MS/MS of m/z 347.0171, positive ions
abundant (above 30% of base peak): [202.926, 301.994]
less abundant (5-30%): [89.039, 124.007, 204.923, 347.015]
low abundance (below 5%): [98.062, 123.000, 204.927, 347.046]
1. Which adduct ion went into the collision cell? [M+H]+
2. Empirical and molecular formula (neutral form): C13H16BrClN2O2
3. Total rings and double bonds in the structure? 6
4. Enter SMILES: CC1OCCN(Cc2ccc(Cl)cc2Br)C1C(N)=O
5. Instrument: Bruker timsTOF Pro 2
6. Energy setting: 20/40/60 eV combined
7. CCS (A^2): 164.1
